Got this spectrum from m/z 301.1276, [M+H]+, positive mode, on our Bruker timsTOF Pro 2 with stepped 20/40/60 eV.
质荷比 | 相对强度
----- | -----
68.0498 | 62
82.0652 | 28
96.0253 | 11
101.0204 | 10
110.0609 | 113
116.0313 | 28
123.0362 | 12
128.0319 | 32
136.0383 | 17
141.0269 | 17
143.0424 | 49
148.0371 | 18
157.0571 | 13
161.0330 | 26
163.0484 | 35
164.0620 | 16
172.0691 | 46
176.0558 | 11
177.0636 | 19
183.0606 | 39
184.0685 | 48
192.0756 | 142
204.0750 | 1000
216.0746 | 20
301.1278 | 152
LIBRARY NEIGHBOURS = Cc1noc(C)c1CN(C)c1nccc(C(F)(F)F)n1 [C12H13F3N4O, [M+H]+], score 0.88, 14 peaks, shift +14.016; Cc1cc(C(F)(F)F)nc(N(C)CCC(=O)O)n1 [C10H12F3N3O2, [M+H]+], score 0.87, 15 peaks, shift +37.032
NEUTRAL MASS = 300.1198
CANDIDATE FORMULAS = C13H15F3N4O (+1.8 ppm), C11H12N10O (+2.6 ppm), C9H22FN4O2PS (+6.0 ppm); 37 CHNOPSFCl formulas within 10 ppm
FORMULA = C13H15F3N4O
SMILES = Cc1cc(C(F)(F)F)nc(N(C)Cc2c(C)noc2C)n1
